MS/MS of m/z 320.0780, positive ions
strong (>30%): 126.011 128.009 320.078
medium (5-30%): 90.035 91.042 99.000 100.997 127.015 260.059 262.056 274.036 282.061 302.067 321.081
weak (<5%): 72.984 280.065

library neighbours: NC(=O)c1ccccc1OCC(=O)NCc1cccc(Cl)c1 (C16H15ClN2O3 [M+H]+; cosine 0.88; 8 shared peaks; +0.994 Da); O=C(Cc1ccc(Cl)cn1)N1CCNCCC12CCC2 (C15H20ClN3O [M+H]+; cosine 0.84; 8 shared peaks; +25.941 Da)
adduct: [M+H]+
neutral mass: 319.0699
candidate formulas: C13H13ClF3N3O (+2.5 ppm), C11H18ClF3NO2P (-2.7 ppm), C8H20Cl2N5O2P (-7.7 ppm), C10H22ClNO4S2 (+8.9 ppm), C16H14FNO3S (+9.0 ppm); 66 CHNOPSFCl formulas within 10 ppm
formula: C13H13ClF3N3O
fragments: 302.067 C13H12ClF3N3+, 280.065 C13H12ClFN3O+, 274.036 C11H8ClF3N3+, 260.059 C13H11ClN3O+, 91.042 C6H5N+
neutral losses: H2O (water) to 302.067
groups: alcohol, pyridine, pyrazole, trifluoromethyl, aryl chloride
smiles: FC(F)(F)c1nn(Cc2ccc(Cl)cn2)cc1CCCO
instrument: Bruker timsTOF Pro 2
collision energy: 20/40/60 eV combined
ccs: 166.7
